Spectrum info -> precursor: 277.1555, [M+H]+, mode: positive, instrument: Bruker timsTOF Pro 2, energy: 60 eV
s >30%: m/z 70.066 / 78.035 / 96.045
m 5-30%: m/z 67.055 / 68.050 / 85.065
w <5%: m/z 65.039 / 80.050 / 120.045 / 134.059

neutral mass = 276.1474
precursor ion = C15H21N2O3+
fragments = 96.045 C5H6NO+, 78.035 C5H4N+, 70.066 C4H8N+
diagnostic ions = 70.066 = pyrrolinium (proline/pyrrolidine immonium)
formula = C15H20N2O3
rdbe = 7
groups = amide; pyridine; pyrrolidine
name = 2-{[1-(5-methyloxolane-2-carbonyl)pyrrolidin-3-yl]oxy}pyridine
smiles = CC1CCC(C(=O)N2CCC(Oc3ccccn3)C2)O1
